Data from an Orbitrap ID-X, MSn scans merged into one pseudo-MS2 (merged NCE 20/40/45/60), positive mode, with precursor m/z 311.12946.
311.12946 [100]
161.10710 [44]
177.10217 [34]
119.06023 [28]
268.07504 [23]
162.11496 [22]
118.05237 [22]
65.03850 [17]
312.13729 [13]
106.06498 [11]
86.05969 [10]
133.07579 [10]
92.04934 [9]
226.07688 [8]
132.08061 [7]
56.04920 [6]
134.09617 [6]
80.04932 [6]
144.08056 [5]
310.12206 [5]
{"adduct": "[M]+", "formula": "C14H21N3O3S", "groups": "aniline nitrogen; sulfonamide; benzene ring; morpholine; pyrrolidine", "smiles": "Nc1cc(S(=O)(=O)N2CCOCC2)ccc1N1CCCC1"}
